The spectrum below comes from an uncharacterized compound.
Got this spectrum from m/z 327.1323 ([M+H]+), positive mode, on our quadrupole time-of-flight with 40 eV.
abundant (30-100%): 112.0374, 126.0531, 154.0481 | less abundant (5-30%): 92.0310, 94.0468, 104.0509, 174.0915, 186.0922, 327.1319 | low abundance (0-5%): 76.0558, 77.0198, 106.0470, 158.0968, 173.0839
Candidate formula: C16H17F3N2O2
Proposed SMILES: CCc1cc(OCC(=O)N(C)CC(F)(F)F)c2ccccc2n1
